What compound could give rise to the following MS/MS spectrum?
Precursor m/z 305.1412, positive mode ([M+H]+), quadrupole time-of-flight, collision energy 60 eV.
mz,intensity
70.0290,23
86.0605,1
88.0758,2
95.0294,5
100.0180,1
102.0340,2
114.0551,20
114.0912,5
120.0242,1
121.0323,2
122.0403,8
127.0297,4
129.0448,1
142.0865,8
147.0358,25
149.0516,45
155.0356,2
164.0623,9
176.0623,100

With [M+H]+ as the ion type, we get M = 305.1412 - 1.0073 = 304.1339.
Note: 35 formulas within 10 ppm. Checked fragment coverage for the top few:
C16H21N2O2P -0.5 ppm, 94%
C15H17FN4O2 +1.2 ppm, 100%
C8H14F2N10O +6.3 ppm, 88%
C10H20N6O3S +7.1 ppm, 97%
The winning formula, C15H17FN4O2, shows a +1.2 ppm deviation and RDBE 9.
Taking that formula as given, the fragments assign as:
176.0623 C9H7FN3+, loss of C6H11NO2
149.0516 C8H6FN2+, loss of C7H12N2O2
147.0358 C8H4FN2+, loss of C7H14N2O2
114.0551 C5H8NO2+, loss of C10H10FN3
70.0290 C3H4NO+, loss of C12H14FN3O
Solution: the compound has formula C15H17FN4O2 and SMILES c1ccc(F)c2c(NCCC(=O)N3CCOCC3)ncnc12.
